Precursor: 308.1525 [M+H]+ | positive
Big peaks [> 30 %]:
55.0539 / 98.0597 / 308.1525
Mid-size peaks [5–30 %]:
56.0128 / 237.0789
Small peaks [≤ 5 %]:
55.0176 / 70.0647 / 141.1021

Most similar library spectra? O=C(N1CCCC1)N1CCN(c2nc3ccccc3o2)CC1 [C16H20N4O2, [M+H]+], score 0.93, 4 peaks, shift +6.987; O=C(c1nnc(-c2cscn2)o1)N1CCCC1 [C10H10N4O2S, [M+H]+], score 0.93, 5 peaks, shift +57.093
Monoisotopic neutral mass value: 307.1451
Which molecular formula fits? C16H22ClN3O
Which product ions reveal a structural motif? 70.0647 = pyrrolinium (proline/pyrrolidine immonium)
Substructures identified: aniline nitrogen; urea; benzene ring; piperazine; pyrrolidine; aryl chloride
Enter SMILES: Cc1ccc(Cl)cc1N1CCN(C(=O)N2CCCC2)CC1
Instrument: Orbitrap ID-X
Collision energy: NCE 20/30/60 merged
